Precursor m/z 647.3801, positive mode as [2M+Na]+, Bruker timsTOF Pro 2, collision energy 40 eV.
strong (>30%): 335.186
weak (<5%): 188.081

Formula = C18H24N4O
Groups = urea, benzene ring, pyrazole
Smiles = Cc1cc(CC(C)NC(=O)N2CCCc3ccccc3C2)n[nH]1
Name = N-[1-(5-methyl-1H-pyrazol-3-yl)propan-2-yl]-2,3,4,5-tetrahydro-1H-2-benzazepine-2-carboxamide
